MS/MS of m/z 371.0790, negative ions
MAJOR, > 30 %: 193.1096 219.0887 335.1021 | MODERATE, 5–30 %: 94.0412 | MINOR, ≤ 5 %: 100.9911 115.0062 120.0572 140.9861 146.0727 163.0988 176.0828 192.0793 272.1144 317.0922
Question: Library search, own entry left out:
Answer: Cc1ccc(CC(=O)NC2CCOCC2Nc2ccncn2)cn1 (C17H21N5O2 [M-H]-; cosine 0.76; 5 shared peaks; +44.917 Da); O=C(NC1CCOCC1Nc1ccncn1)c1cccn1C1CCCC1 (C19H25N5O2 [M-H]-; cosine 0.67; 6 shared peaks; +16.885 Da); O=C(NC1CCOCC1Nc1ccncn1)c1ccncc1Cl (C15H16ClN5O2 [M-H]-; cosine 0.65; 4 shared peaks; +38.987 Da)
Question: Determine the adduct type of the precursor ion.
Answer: [M+Cl]-
Question: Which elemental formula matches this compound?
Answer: C14H17ClN6O2
Question: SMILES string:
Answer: O=C(Cn1cc(Cl)cn1)NC1CCOCC1Nc1ccncn1
Question: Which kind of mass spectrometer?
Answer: Bruker timsTOF Pro 2
Question: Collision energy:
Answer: 40 eV
Question: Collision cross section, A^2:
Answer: 183.2
